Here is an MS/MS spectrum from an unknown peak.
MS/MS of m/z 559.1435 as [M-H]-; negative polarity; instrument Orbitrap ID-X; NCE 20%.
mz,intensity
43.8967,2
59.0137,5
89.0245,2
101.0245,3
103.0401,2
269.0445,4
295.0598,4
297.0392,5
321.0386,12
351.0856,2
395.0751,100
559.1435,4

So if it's [M-H]-, the molecule itself is 559.1435 + 1.0073 = 560.1508 Da.
The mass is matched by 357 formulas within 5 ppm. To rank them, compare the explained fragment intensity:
C26H25N8O3PS 0.0 ppm, 93%
C29H22F2N4O6 +0.1 ppm, 93%
C31H28O8S +0.5 ppm, 93%
C27H28O13 -4.0 ppm, 93%
Tie-break: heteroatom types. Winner C27H28O13 (-4.0 ppm, RDBE 14); runner-up C31H28O8S needs more element kinds.
Taking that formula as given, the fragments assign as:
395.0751 C21H15O8-, loss of C6H12O5
321.0386 C18H9O6-, loss of C9H18O7
297.0392 C16H9O6-, loss of C11H18O7
269.0445 C15H9O5-, loss of C12H18O8
59.0137 C2H3O2-, loss of C25H24O11; acetate or sugar cross-ring ion
Fragment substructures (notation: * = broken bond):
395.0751 *C1C(O)C(=O)C(C)OC1c1c(O)cc2oc(-c3ccc(O)cc3)cc(=O)c2c1O
297.0392 *OC(*)c1c(O)cc2oc(-c3ccc(O)cc3)cc(=O)c2c1O
269.0445 *c1c(O)cc2oc(-c3ccc(O)cc3)cc(=O)c2c1O
Predicted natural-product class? Shikimates and Phenylpropanoids / Flavonoids
Spectrum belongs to Apimaysin (C27H28O13); structure given as CC1OC(c2c(O)cc3oc(-c4ccc(O)cc4)cc(=O)c3c2O)C(OC2OC(C)C(O)C(O)C2O)C(O)C1=O.
